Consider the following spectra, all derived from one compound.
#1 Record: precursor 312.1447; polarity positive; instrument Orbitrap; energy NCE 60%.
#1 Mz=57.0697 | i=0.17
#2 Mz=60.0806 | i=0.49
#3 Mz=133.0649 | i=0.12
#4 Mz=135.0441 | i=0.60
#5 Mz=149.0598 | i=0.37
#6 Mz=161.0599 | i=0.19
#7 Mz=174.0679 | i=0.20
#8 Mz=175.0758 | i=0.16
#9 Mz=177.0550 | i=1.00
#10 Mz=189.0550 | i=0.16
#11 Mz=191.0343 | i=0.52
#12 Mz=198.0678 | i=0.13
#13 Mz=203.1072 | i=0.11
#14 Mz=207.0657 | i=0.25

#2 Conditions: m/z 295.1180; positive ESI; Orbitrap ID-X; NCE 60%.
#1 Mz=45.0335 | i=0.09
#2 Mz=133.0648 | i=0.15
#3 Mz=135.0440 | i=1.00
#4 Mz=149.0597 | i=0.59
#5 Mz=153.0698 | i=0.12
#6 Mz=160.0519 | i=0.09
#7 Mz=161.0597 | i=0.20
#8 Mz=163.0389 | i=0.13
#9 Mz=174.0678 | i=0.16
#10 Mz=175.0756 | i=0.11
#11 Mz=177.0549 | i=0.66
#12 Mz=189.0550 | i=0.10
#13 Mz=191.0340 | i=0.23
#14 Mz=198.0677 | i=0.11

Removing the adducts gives 294.1109 from 312.1447 as [M+NH4]+, 294.1107 from 295.1180 as [M+H]+.
Top-ranked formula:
C15H18O6
Main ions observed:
from the [M+H]+ precursor, 191.0340 C10H7O4+, 177.0549 C10H9O3+, 161.0597 C10H9O2+, 149.0597 C9H9O2+, 135.0440 C8H7O2+
Assigned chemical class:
Phenylpropanoids and polyketides > Isocoumarins and derivatives
Substance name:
3-(2,4-dihydroxypentyl)-8-hydroxy-6-methoxyisochromen-1-one
Structure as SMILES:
COc1cc(O)c2c(=O)oc(CC(O)CC(C)O)cc2c1
